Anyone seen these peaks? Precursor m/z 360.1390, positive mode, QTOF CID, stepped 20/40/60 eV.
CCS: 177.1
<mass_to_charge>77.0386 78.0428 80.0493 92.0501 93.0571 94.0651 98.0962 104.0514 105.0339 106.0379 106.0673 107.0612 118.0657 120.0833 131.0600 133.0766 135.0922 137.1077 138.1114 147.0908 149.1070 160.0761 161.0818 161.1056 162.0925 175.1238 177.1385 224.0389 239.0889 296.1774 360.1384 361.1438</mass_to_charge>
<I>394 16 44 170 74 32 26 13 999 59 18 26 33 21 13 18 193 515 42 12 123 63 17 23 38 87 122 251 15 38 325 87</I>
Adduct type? [M+H]+
Chemical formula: C18H21N3O3S
Structure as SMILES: CCN(Cc1ccccn1)S(=O)(=O)C1CN(C(=O)c2ccccc2)C1
